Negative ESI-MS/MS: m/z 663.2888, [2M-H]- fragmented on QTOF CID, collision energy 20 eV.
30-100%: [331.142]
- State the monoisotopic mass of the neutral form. 332.1485
- What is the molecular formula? C16H20N4O4
